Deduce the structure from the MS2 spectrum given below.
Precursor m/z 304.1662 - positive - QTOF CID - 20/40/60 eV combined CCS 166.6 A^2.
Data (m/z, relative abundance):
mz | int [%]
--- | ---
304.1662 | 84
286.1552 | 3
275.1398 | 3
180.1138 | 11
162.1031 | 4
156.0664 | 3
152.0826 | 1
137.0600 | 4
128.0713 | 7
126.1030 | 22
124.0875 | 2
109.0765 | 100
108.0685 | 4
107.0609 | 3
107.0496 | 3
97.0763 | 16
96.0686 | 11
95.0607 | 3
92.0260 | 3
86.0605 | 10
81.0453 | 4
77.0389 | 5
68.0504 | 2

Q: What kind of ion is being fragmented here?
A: [M+H]+
Q: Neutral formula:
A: C16H21N3O3
Q: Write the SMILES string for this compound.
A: COc1ccc(OCCC(=O)NCCc2nccn2C)cc1
